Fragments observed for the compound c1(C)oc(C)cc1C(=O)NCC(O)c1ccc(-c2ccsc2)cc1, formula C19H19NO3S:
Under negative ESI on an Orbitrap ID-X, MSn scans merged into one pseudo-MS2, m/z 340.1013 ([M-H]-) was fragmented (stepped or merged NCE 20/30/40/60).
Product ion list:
41.0031, 0.08 C2HO-
41.9983, 0.26 CNO-
84.0091, 0.46 C3H2NO2-
94.0299, 0.16 C5H4NO-
95.0502, 0.32 C6H7O-
100.0405, 0.09
108.0455, 0.42 C6H6NO-
122.0248, 0.18 C6H4NO2-
137.0481, 0.13 C7H7NO2-
138.0559, 0.16 C7H8NO2-
150.0561, 0.34 C8H8NO2-
152.0716, 0.17 C8H10NO2-
161.0063, 0.07
165.0433, 0.19 C8H7NO3-
180.0664, 1.00 C9H10NO3-
187.0218, 0.12 C11H7OS-
189.0374, 0.11 C11H9OS-
234.1246, 0.21
340.1027, 0.88 C19H18NO3S-
